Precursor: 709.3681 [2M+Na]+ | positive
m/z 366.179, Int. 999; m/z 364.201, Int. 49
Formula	C19H25N3O3
Precursor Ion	C38H50N6NaO6+
Instrument	Bruker timsTOF Pro 2
Collision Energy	40 eV
Ccs	268.4
